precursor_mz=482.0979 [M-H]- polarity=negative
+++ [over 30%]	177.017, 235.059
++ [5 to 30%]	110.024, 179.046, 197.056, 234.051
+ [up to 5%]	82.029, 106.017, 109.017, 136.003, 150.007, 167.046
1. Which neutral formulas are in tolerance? C17H23ClFN3O10 (-0.9 ppm), C30H14F5N (+1.1 ppm), C22H21F3NO6P (-1.4 ppm), C12H23Cl2F3N9O2P (+2.1 ppm), C24H19F2N3O4S (-2.6 ppm); 194 CHNOPSFCl formulas within 5 ppm
2. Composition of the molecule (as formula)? C24H19F2N3O4S
3. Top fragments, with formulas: 110.024 C5H4NO2-, 109.017 C5H3NO2-
4. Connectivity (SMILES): O=C1c2c(O)c(=O)ccn2N(C2c3ccccc3SCc3c2ccc(F)c3F)C2COCCN12
5. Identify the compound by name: Baloxavir
6. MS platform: Orbitrap ID-X
7. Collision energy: merged NCE 15/20/60
